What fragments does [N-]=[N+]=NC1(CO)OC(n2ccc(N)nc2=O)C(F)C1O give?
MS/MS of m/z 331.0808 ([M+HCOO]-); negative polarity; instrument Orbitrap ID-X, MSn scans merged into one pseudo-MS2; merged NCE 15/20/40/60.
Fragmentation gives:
Strong [> 30 %]: m/z 41.998; 44.998; 67.030; 91.030; 93.046; 110.024; 110.036; 168.057; 179.046; 198.068; 222.051; 242.057
